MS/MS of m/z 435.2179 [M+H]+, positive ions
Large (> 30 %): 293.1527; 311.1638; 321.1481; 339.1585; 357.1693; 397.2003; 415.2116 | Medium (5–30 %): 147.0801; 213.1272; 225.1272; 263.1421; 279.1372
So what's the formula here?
C24H31FO6
What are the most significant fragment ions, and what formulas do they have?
415.2116 C24H31O6+; 397.2003 C24H29O5+; 339.1585 C21H23O4+; 321.1481 C21H21O3+; 311.1638 C20H23O3+
Classification:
Lipids and lipid-like molecules > Steroids and steroid derivatives > Hydroxysteroids
Which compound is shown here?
Triamcinolone acetonide
Canonical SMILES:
C1=CC(=O)C=C2CCC3C4CC5OC(C)(C)OC5(C(=O)CO)C4(C)CC(O)C3(F)C12C
Which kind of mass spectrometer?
Orbitrap ID-X
Which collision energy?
NCE 15
